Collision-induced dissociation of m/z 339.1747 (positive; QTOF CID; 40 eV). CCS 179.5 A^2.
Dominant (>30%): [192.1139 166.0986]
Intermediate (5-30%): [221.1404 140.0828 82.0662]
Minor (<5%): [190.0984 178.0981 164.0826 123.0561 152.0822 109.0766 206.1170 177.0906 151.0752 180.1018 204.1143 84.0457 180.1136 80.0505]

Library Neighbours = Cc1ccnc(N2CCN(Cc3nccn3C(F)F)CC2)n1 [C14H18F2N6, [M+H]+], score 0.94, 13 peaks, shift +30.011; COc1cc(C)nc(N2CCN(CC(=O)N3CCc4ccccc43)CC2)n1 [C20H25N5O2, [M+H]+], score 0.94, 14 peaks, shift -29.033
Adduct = [M+H]+
Formula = C15H20F2N6O
Smiles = COc1cc(C)nc(N2CCN(Cc3nccn3C(F)F)CC2)n1
